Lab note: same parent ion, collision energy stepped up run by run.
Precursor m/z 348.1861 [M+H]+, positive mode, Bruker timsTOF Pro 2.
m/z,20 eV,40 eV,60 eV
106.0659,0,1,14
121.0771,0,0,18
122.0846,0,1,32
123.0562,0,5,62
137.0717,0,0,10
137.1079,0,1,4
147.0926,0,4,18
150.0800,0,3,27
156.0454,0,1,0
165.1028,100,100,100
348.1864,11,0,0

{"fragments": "165.1028 C9H13N2O+; 147.0926 C9H11N2+; 122.0846 C7H10N2+; 121.0771 C7H9N2+; 106.0659 C7H8N+", "formula": "C17H25N5OS", "smiles": "Cc1csc(N2CCN(C(=O)c3cn(C)nc3C(C)(C)C)CC2)n1"}
